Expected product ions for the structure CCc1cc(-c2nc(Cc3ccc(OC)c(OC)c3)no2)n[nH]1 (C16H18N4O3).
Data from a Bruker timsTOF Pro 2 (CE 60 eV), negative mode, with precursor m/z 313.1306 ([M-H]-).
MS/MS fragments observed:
msms = {90.0099: 17, 95.0615: (39, "C5H7N2-"), 105.0337: (58, "C7H5O-"), 118.0305: 33, 120.0569: 90, 121.0286: (100, "C7H5O2-"), 133.0415: 28, 136.0524: 36}
